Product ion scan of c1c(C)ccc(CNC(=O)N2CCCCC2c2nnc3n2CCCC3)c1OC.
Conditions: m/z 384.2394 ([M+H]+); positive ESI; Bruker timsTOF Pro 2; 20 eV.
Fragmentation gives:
m=384.240 i=999 C21H30N5O2+, m=207.161 i=952 C11H19N4+, m=124.088 i=772 C6H10N3+, m=84.081 i=56 C5H10N+, m=233.140 i=31 C12H17N4O+, m=135.082 i=22 C9H11O+
